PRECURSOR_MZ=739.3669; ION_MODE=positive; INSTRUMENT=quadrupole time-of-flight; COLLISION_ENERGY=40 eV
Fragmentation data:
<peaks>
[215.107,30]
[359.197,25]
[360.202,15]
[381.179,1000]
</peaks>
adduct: [2M+Na]+
formula: C20H26N2O4
fragments: 381.179 C20H26N2NaO4+, 215.107 C14H15O2+
rdbe: 9
smiles: CNC(=O)C1CN(C(=O)Cc2coc3cc(C)c(C(C)C)cc23)CCO1
